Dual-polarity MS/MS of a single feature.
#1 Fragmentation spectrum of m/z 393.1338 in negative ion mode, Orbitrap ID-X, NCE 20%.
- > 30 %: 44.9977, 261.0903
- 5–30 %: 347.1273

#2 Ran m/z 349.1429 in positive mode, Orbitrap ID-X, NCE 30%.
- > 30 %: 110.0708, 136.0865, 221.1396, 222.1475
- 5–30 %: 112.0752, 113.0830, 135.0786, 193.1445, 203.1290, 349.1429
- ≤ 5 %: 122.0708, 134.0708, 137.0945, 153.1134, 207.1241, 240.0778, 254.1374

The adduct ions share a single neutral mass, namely 348.1356 from 393.1338 as [M+HCOO]-, 348.1356 from 349.1429 as [M+H]+.
1. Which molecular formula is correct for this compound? C17H21ClN4O2
2. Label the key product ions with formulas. from the [M+HCOO]- precursor, 347.1273 C17H20ClN4O2-
3. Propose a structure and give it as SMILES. Cc1ccc(NCCNC(=O)C(C)(C)Oc2ccc(Cl)cc2)nn1
